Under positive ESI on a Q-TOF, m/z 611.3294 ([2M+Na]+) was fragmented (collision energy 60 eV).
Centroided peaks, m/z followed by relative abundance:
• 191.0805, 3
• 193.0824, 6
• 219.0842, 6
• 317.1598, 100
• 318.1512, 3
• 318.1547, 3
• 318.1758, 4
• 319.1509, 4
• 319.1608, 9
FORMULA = C14H22N4O3
RDBE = 6
SMILES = CC(C)CCC(=O)NC1CC(C(=O)O)CC1n1ccnn1
NAME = (3R,4S)-3-(4-methylpentanamido)-4-(1H-1,2,3-triazol-1-yl)cyclopentane-1-carboxylic acid
